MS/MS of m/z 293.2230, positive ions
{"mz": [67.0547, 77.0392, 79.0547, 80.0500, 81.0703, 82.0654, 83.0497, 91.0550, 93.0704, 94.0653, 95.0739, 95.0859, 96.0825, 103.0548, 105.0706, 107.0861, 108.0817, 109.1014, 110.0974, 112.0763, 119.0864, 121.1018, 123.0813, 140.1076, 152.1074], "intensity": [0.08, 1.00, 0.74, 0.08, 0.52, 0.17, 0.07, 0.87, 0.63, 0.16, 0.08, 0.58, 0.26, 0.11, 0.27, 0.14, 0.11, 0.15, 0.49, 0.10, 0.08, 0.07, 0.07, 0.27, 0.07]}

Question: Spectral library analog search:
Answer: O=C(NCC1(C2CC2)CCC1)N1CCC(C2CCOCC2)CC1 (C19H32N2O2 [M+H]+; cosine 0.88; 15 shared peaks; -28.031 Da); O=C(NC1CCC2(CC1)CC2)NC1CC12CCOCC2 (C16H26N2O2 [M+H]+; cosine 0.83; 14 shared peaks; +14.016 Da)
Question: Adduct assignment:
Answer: [M+H]+
Question: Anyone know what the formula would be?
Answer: C17H28N2O2
Question: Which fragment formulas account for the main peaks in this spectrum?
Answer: 110.0974 C7H12N+; 105.0706 C8H9+; 95.0859 C7H11+; 93.0704 C7H9+; 91.0550 C7H7+; 81.0703 C6H9+; 79.0547 C6H7+; 77.0392 C6H5+
Question: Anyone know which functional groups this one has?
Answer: urea; piperidine
Question: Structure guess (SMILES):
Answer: O=C(NC1CC12CCCC2)N1CCC2(CCOCC2)CC1
Question: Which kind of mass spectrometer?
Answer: Bruker timsTOF Pro 2
Question: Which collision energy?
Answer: 60 eV
Question: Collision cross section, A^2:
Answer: 177.8
